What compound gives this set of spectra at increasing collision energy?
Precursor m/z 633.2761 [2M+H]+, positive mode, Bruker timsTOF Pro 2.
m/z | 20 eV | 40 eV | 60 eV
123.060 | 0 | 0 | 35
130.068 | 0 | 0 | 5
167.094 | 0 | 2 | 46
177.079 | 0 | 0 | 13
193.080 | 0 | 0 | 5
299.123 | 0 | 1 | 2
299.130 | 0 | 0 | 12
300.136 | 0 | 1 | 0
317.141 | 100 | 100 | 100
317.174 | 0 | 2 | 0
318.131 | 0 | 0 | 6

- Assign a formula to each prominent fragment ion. 299.130 C16H16FN4O+; 123.060 C8H8F+
- What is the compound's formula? C16H17FN4O2
- Identify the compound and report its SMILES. CC(C(=O)Nc1cc2n(n1)CCN(C)C2=O)c1cccc(F)c1
